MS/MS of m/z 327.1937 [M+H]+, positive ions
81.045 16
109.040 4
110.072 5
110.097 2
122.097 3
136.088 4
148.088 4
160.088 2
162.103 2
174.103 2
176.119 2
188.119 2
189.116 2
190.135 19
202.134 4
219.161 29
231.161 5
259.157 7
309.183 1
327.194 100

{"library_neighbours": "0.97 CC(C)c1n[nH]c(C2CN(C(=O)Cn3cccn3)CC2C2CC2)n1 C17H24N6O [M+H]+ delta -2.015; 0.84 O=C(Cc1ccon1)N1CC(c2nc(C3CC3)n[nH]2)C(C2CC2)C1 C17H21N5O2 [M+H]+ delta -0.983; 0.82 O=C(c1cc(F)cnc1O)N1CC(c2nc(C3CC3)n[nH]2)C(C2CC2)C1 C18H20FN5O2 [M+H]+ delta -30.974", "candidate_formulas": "C14H23FN6O2 (-0.7 ppm), C17H22N6O (+2.8 ppm), C12H22F4N6 (+6.8 ppm), C14H26N6OS (-7.5 ppm); 32 CHNOPSFCl formulas within 10 ppm", "formula": "C17H22N6O", "fragments": "259.157 C14H19N4O+, 219.161 C12H19N4+, 190.135 C11H16N3+, 110.072 C5H8N3+, 81.045 C4H5N2+", "rdbe": "10", "smiles": "O=C(Cn1cccn1)N1CC(c2nc(C3CC3)n[nH]2)C(C2CC2)C1", "instrument": "Bruker timsTOF Pro 2", "collision_energy": "20/40/60 eV combined", "ccs": "174.8"}
